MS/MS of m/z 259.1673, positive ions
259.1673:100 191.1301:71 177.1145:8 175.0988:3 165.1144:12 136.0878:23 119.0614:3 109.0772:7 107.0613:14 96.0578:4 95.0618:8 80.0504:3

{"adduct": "[M+H]+", "formula": "C13H18N6", "smiles": "Cc1cc(N(C)C)nc(N2CC(n3cccn3)C2)n1", "instrument": "Bruker timsTOF Pro 2", "collision_energy": "stepped 20/40/60 eV", "ccs": "162.0"}
